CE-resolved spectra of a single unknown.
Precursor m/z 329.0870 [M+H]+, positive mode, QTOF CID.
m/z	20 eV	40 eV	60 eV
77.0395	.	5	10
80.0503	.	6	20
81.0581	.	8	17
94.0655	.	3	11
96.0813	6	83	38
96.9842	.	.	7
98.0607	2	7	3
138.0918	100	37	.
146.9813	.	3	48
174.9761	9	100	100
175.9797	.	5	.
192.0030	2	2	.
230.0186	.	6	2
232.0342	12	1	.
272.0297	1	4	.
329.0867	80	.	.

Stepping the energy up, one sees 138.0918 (C8H12NO+) lose its lead to 174.9761 (C7H2ClF2O+).
FRAGMENTS	232.0342 C10H9ClF2NO+; 174.9761 C7H2ClF2O+; 146.9813 C6H2ClF2+; 138.0918 C8H12NO+; 96.0813 C6H10N+; 94.0655 C6H8N+
FORMULA	C15H15ClF2N2O2
SMILES	Cc1noc(C)c1C(C)(C)NC(=O)c1ccc(Cl)c(F)c1F
